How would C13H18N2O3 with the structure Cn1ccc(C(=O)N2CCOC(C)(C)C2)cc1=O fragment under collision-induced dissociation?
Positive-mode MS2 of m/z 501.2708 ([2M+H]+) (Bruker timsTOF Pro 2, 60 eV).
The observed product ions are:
strong (>30%): 251.1390 [C13H19N2O3+]
medium (5-30%): 108.0456 [C6H6NO+] 162.0552 [C9H8NO2+]
weak (<5%): 132.0812 84.0786 110.0617 [C6H8NO+] 180.0699 [C12H8N2+]
